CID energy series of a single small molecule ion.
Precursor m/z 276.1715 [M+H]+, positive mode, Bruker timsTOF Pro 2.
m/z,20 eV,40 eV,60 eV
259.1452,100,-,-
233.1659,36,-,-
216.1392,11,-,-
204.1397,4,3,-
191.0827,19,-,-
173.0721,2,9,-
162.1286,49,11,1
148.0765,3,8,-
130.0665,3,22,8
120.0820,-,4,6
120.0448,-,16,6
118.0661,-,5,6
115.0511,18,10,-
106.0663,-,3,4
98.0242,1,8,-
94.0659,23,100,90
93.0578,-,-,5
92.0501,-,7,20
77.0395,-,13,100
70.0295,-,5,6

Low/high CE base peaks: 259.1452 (C15H19N2O2+) / 77.0395 (C6H5+).
{"fragments": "259.1452 C15H19N2O2+; 233.1659 C14H21N2O+; 216.1392 C14H18NO+; 191.0827 C10H11N2O2+; 162.1286 C11H16N+; 130.0665 C9H8N+; 120.0448 C7H6NO+; 115.0511 C4H7N2O2+", "formula": "C15H21N3O2", "smiles": "NC(=O)NCCC(=O)N(CC1CCC1)c1ccccc1"}
